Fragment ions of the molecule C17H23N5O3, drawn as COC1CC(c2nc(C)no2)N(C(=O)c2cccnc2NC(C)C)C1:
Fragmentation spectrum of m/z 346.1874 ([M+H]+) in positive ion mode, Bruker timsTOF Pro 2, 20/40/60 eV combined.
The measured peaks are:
78.0337	2 = C5H4N+
93.0451	26 = C5H5N2+
103.0295	3 = C6H3N2+
104.0499	4 = C7H6N+
121.0401	41 = C6H5N2O+
123.0553	6 = C6H7N2O+
145.0765	100 = C9H9N2+
163.0872	92 = C9H11N2O+
304.1410	6 = C14H18N5O3+
346.1884	59 = C17H24N5O3+
